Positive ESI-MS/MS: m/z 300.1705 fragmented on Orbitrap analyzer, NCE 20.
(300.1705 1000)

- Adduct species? [M+H]+
- From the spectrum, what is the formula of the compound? C17H21N3O2
